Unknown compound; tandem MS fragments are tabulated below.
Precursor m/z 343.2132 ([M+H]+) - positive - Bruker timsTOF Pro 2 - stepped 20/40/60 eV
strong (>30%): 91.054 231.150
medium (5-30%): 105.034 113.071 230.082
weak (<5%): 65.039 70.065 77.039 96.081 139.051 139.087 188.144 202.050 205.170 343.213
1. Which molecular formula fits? C19H26N4O2
2. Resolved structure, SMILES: Cc1nc(NC(=O)NCC2CCN(Cc3ccccc3)CC2)oc1C
